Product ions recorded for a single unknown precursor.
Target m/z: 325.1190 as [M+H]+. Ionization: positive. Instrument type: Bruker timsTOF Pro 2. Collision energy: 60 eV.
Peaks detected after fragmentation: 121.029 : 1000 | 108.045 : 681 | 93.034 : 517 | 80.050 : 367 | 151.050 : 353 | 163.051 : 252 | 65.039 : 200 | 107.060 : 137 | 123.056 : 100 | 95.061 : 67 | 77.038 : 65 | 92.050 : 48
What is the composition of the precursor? C18H17N2O4+
How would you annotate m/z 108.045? C6H6NO+
Formula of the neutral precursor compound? C18H16N2O4
Propose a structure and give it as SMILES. O=c1[nH]c2cc(NC(=O)c3ccccc3OCC3CC3)ccc2o1
